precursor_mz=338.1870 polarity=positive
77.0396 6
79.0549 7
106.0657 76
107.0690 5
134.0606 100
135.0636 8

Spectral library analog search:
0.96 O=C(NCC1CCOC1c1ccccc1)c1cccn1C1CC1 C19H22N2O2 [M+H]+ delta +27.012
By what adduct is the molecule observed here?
[M+H]+
Empirical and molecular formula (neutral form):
C20H23N3O2
How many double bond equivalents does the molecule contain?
11
Give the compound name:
1-[5-(2,6-dimethylpyridine-3-carbonyl)-3-methyl-2,3,4,5-tetrahydro-1H-1,5-benzodiazepin-1-yl]ethan-1-one
Structure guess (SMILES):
CC(=O)N1CC(C)CN(C(=O)c2ccc(C)nc2C)c2ccccc21
Which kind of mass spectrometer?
Bruker timsTOF Pro 2
CE:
40 eV
Collision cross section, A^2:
177.5
